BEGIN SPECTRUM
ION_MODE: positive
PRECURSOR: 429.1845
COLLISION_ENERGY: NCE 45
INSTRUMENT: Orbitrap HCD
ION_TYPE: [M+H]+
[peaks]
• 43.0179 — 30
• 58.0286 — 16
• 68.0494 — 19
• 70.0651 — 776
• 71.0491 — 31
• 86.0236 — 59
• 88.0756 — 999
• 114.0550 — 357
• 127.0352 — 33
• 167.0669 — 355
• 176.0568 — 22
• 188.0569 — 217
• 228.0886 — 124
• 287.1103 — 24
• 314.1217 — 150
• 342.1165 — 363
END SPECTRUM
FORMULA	C21H22F2N6O2
FRAGMENTS	342.1165 C17H14F2N5O+; 314.1217 C16H14F2N5+; 188.0569 C8H6N5O+; 167.0669 C10H9F2+; 114.0550 C5H8NO2+; 88.0756 C4H10NO+; 86.0236 C3H4NO2+; 70.0651 C4H8N+
DIAGNOSTIC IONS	70.0651 = pyrrolinium (proline/pyrrolidine immonium)
NAME	Larotrectinib
SMILES	O=C(Nc1cnn2ccc(N3CCCC3c3cc(F)ccc3F)nc12)N1CCC(O)C1
